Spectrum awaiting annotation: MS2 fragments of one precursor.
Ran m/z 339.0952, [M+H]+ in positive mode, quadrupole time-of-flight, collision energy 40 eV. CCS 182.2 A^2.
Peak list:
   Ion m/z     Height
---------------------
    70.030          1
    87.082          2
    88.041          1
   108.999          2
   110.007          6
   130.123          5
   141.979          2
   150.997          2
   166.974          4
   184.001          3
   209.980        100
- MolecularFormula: C14H18N4O2S2
- Structure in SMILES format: CCC1(C)CN(C(=O)Nc2nnc(-c3ccsc3)s2)CCO1
